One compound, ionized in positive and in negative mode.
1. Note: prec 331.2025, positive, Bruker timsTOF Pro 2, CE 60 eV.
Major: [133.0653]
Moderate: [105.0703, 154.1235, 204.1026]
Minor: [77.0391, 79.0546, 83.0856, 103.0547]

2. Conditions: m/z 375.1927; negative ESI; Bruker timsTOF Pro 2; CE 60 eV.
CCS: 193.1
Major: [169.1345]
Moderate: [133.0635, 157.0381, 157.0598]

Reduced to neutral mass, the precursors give 330.1952 from 331.2025 as [M+H]+, 330.1945 from 375.1927 as [M+HCOO]-.
Based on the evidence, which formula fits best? C19H26N2O3. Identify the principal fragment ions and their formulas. from the [M+HCOO]- precursor, 169.1345 C9H17N2O-. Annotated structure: O=C(Cc1ccc2c(c1)CCO2)NCCNC(=O)CC1CCCC1.
